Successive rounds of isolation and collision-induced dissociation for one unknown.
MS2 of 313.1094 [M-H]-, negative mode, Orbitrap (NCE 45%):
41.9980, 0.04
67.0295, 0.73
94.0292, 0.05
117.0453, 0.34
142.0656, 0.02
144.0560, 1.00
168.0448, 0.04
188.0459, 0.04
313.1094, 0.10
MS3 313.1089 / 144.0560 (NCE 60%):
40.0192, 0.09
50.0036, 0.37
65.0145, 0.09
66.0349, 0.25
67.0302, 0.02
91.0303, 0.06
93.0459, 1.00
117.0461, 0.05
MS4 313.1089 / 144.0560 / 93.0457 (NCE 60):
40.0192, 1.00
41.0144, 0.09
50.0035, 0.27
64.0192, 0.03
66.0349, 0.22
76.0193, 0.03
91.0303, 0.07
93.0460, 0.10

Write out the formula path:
C19H13N4O-, minus C11H7NO gives C8H6N3-, minus C3HN gives C5H5N2-
Formula: C19H14N4O
Smiles: O=C(Nc1ccc2ccccc2c1)c1ccc(-n2cccn2)nc1
